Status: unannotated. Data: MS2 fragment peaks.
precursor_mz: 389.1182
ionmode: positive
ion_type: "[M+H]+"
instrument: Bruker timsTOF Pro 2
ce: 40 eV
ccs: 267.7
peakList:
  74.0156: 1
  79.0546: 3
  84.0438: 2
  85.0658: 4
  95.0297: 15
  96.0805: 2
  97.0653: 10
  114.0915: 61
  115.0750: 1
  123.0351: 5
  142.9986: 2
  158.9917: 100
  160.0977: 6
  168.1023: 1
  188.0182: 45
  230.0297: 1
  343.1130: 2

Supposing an [M+H]+ ion, M works out to 389.1182 - 1.0073 = 388.1109 Da.
Formula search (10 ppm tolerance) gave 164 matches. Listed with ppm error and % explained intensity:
C14H15F3N6O4 +0.6 ppm, 100%
C15H19F2N4O4P -0.7 ppm, 100%
C16H21FN2O6S +1.3 ppm, 100%
Fragments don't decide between C16H21FN2O6S and C14H15F3N6O4 here. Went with C16H21FN2O6S (+1.3 ppm, RDBE 7).
Identify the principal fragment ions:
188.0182 C7H7FNO2S+, loss of C9H15NO4
160.0977 C7H14NO3+, loss of C9H8FNO3S
114.0915 C6H12NO+, loss of C10H10FNO5S
97.0653 C6H9O+, loss of C10H13FN2O5S
95.0297 C6H4F+, loss of C10H18N2O6S
85.0658 C5H9O+, loss of C11H13FN2O5S
The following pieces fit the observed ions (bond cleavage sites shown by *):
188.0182 *CNS(=O)(=O)c1ccc(F)cc1
160.0977 *NC(C(=O)O)C1CCCOC1
114.0915 *NC(*)C1CCCOC1
97.0653 *C(*)C1CCCOC1
Match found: C16H21FN2O6S / O=C(CCNS(=O)(=O)c1ccc(F)cc1)NC(C(=O)O)C1CCCOC1
